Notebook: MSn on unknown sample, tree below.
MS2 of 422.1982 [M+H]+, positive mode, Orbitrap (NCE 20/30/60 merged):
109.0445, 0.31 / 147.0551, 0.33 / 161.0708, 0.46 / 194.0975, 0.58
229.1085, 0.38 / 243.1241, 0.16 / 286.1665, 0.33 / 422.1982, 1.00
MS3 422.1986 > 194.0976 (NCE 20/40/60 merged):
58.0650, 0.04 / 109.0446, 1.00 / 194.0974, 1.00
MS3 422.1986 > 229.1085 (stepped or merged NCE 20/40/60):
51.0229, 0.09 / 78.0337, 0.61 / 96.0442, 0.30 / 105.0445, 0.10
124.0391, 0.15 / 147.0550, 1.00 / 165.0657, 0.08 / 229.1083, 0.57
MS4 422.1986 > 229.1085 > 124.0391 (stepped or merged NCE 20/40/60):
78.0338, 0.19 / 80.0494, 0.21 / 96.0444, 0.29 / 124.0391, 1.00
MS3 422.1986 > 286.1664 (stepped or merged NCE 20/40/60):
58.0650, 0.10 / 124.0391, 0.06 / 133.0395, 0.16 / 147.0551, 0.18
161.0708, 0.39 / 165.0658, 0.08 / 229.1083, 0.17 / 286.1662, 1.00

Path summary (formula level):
C23H25FN5O2+ -(C12H12N4O)-> C11H13FNO+
C23H25FN5O2+ -(C11H12FNO)-> C12H13N4O+
C23H25FN5O2+ -(C8H5FO)-> C15H20N5O+
{"formula": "C23H24FN5O2", "smiles": "O=C(Cc1ccc(F)cc1)N1CCCN(c2ncccc2-c2nc(C3CC3)no2)CC1", "name": "1-{4-[3-(3-CYCLOPROPYL-1,2,4-OXADIAZOL-5-YL)PYRIDIN-2-YL]-1,4-DIAZEPAN-1-YL}-2-(4-FLUOROPHENYL)ETHAN-1-ONE"}
